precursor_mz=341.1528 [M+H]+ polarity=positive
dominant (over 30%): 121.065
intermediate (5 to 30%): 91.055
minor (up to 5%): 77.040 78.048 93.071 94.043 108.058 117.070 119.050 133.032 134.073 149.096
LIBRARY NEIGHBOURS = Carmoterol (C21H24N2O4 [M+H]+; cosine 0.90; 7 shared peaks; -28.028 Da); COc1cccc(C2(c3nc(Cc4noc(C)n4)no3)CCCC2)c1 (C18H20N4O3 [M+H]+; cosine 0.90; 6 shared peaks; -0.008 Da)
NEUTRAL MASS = 340.1457
CANDIDATE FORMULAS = C16H24N2O4S (-0.5 ppm), C18H26Cl2N2 (-5.2 ppm), C20H16N6 (+5.5 ppm); 59 CHNOPSFCl formulas within 10 ppm
FORMULA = C16H24N2O4S
GROUPS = sulfone; methoxy; urea; benzene ring
SMILES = CCC(NC(=O)NCC1CCS(=O)(=O)C1)c1ccc(OC)cc1
INSTRUMENT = Bruker timsTOF Pro 2
COLLISION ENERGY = 60 eV
CCS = 258.5
